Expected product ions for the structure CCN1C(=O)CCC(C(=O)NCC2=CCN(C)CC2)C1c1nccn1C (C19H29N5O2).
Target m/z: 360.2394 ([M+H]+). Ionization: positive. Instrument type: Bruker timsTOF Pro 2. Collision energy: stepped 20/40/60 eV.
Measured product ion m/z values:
moz = [360.240, 163.088, 208.145, 234.125, 135.093, 121.077, 189.067, 133.077];
I = [999, 357, 245, 172, 132, 127, 119, 74];
ann = ["C19H30N5O2+", "C9H11N2O+", "C11H18N3O+", "C12H16N3O2+", "C8H11N2+", "C7H9N2+", "C10H9N2O2+", "C8H9N2+"]
